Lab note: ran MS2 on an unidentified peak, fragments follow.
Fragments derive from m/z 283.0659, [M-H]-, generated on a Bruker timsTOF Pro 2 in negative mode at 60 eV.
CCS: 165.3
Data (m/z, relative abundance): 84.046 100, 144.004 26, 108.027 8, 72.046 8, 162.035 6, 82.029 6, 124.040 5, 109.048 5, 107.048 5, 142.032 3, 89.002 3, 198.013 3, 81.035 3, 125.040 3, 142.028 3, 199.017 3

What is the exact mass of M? 284.0728. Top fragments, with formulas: 144.004 C6H4ClFN-, 108.027 C6H3FN-, 84.046 C4H6NO-. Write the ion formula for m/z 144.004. C6H4ClFN-. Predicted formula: C13H14ClFN2O2. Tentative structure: CN1CC(C(=O)Nc2ccc(F)c(Cl)c2)CCC1=O. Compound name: N-(3-chloro-4-fluorophenyl)-1-methyl-6-oxopiperidine-3-carboxamide.
